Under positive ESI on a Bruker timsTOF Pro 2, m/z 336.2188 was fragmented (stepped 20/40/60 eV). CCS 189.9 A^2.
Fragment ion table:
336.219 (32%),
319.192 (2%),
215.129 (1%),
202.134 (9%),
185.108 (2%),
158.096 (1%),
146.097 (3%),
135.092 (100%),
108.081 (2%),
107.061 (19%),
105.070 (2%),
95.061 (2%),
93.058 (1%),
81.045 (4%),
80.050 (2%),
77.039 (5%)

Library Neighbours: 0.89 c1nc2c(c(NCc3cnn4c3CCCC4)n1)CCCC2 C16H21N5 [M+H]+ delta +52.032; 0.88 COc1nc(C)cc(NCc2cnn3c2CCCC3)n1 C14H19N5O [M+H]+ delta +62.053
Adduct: [M+H]+
Neutral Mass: 335.2110
Candidate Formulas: C20H25N5 (+1.6 ppm), C17H26FN5O (-1.8 ppm), C16H30FNO5 (+2.2 ppm), C12H29N7O2S (+3.5 ppm), C13H30N5O3P (+8.6 ppm); 18 CHNOPSFCl formulas within 10 ppm
Formula: C20H25N5
Rdbe: 11
Smiles: Cc1ccc(C)c(-n2ncc(NC(C)c3cc4n(n3)CCC4)c2C)c1
